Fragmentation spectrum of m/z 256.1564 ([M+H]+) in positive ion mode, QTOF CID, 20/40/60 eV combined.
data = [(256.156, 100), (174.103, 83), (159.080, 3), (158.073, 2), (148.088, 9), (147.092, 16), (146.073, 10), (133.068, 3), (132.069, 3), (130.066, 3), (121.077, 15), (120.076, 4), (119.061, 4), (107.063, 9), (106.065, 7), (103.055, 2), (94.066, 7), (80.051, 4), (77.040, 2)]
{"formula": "C14H17N5", "smiles": "n1(C2CN(c3ncnc4c3CCC4)C2)cc(C)cn1"}
